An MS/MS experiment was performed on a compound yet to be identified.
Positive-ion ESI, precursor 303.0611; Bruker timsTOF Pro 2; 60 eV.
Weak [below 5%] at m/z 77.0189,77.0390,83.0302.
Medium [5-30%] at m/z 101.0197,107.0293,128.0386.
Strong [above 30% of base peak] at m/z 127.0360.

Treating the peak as [M+H]+ leaves a neutral of 303.0611 - 1.0073 = 302.0538 Da.
Entry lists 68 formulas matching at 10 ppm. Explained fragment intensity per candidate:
C10H6F4N6O -0.3 ppm, 100%
C12H12F2N2O3S +0.5 ppm, 100%
C12H10ClF3N4 -2.6 ppm, 100%
C13H5F3N6 +3.5 ppm, 100%
Fragment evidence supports C12H12F2N2O3S and C13H5F3N6 equally; accepted formula C12H12F2N2O3S at +0.5 ppm with RDBE 7.
Sub-formulas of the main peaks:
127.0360 C7H5F2+, loss of C5H8N2O3S
107.0293 C7H4F+, loss of C5H9FN2O3S
It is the C12H12F2N2O3S compound drawn as CN(Cc1ccc(F)cc1F)S(=O)(=O)Cc1ccon1.
